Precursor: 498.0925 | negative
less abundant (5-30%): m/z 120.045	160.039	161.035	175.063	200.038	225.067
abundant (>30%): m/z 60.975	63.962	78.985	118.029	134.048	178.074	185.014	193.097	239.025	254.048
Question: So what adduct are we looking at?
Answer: [M+Cl]-
Question: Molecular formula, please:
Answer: C21H25N3O5S2
Question: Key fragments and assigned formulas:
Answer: 200.038 C8H10NO3S-, 193.097 C10H13N2O2-, 78.985 CH3O2S-, 63.962 O2S-, 60.975 CHOS-
Question: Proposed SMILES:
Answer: COc1ccc(N(C(C)C(=O)NN=Cc2ccc(OC3CSC3)cc2)S(C)(=O)=O)cc1
Question: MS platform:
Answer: Orbitrap ID-X
Question: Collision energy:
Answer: 60% (normalized)
